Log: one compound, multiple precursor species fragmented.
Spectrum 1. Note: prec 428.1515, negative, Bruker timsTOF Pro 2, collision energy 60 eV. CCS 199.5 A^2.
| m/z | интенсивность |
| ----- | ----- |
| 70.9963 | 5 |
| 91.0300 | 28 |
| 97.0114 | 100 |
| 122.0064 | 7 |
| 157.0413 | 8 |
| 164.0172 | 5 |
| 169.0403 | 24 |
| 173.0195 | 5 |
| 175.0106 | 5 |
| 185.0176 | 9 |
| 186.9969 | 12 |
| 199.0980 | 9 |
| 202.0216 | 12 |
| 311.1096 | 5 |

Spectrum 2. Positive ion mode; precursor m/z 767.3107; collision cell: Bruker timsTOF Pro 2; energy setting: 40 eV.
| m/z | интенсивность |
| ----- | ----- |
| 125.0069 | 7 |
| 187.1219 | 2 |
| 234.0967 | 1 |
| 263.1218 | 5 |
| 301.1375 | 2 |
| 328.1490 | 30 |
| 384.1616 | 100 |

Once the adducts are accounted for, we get 383.1533 from 428.1515 as [M+HCOO]-, 383.1517 from 767.3107 as [2M+H]+.
What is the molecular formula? C18H21N7OS. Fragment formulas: from the [2M+H]+ precursor, 384.1616 C18H22N7OS+, 263.1218 C14H19N2OS+, 125.0069 C6H5OS+. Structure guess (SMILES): c1cc(N2CC3CCCC3(CNC(=O)c3cscc3C)C2)nn2nnnc12.
